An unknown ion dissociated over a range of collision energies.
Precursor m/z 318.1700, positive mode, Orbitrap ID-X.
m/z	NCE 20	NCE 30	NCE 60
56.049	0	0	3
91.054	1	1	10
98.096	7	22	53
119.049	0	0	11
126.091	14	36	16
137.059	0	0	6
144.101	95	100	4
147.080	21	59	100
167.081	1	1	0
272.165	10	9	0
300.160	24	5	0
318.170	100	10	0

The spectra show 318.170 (C18H24NO4+) as the strongest signal at low energy, with 147.080 (C10H11O+) taking its place at high energy.
- Precursor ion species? [M+H]+
- Which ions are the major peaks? 300.160 C18H22NO3+; 147.080 C10H11O+; 144.101 C7H14NO2+; 126.091 C7H12NO+; 119.049 C8H7O+; 98.096 C6H12N+
- Suggest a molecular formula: C18H23NO4
- Structural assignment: CC1CC(C(=O)O)CN(C(=O)Cc2ccc3c(c2)CCCO3)C1
